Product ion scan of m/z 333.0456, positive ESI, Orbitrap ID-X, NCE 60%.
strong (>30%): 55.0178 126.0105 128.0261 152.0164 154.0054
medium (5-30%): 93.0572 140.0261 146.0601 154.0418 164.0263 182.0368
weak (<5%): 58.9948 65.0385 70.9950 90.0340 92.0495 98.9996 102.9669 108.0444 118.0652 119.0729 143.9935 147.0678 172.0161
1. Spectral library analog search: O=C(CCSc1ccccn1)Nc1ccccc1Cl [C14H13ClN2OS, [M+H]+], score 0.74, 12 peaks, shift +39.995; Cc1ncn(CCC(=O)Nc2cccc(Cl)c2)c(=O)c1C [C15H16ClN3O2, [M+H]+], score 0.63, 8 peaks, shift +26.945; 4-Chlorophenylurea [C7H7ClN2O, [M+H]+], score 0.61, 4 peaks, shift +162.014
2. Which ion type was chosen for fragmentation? [M+H]+
3. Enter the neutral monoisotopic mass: 332.0386
4. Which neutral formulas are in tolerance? C7H14F5N2O3PS (+0.1 ppm), C16H13ClN2O2S (-0.9 ppm), C19H6F2N2O2 (-4.2 ppm); 53 CHNOPSFCl formulas within 5 ppm
5. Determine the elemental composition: C16H13ClN2O2S
6. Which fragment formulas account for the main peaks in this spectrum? 154.0054 C7H5ClNO+, 152.0164 C7H6NOS+, 128.0261 C6H7ClN+, 126.0105 C6H5ClN+, 55.0178 C3H3O+
7. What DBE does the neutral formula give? 11
8. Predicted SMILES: O=C(CCSc1nc2ccccc2o1)Nc1ccccc1Cl
